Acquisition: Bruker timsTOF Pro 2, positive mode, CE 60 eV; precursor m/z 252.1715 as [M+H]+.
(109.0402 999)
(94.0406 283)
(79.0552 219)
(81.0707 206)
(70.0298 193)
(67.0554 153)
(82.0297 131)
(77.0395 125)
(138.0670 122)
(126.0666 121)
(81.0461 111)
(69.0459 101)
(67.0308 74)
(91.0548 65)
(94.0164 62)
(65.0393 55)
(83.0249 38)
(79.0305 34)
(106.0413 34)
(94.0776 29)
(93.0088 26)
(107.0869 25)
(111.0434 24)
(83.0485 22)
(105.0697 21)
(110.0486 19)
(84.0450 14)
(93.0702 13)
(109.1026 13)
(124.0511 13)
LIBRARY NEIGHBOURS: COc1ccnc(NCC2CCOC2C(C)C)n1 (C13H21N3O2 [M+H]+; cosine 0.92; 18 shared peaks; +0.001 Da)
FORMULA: C13H21N3O2
NAME: 1-{[(4-methoxypyrimidin-2-yl)amino]methyl}-3-methylcyclohexan-1-ol
SMILES: C1C(C)CCCC1(O)CNc1nccc(OC)n1
